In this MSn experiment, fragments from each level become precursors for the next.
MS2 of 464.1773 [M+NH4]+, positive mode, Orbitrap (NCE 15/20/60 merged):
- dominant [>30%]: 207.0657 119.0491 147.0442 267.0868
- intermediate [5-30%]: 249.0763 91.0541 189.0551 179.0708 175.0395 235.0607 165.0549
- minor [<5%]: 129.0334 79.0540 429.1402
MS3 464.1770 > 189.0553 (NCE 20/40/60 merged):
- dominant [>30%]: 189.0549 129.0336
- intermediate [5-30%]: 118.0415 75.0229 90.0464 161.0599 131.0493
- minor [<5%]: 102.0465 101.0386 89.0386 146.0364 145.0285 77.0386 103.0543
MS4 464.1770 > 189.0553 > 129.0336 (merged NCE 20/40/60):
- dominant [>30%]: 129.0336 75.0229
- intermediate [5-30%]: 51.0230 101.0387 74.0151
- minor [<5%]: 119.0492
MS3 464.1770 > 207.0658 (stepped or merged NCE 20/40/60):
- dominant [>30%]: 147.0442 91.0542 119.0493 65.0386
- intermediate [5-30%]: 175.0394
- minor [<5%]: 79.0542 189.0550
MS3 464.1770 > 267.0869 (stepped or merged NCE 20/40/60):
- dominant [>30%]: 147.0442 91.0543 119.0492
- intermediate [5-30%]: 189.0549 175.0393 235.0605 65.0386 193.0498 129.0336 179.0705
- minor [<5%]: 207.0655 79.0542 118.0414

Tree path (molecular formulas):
C19H30NO12+ -(C8H21NO9)-> C11H9O3+ -(C2H4O2)-> C9H5O+
C19H30NO12+ -(C8H19NO8)-> C11H11O4+
C19H30NO12+ -(C6H15NO6)-> C13H15O6+
1. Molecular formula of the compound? C19H26O12
2. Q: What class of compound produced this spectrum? Terpene glycosides
3. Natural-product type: Terpenoids; Monoterpenoids
4. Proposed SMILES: COC(=O)C1=COC(OC2OC(CO)C(O)C(O)C2O)C2C(COC(C)=O)=CC(O)C12
5. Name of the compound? Daphylloside
6. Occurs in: Galium mollugo, Oldenlandia herbacea, Galium macedonicum, Galium album, among others
